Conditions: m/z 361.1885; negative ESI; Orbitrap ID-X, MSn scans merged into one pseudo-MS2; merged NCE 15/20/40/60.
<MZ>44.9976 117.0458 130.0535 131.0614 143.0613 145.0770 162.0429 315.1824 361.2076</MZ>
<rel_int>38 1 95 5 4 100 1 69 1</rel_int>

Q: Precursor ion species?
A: [M+HCOO]-
Q: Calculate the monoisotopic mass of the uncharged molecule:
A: 316.1899
Q: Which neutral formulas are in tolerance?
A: C17H24N4O2 (+1.2 ppm), C17H32OS2 (+2.7 ppm), C15H29N2O3P (-4.1 ppm); 11 CHNOPSFCl formulas within 5 ppm
Q: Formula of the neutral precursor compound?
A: C17H24N4O2
Q: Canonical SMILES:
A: Cc1nc2ccccc2n1CC(=O)NCCCN1CCOCC1
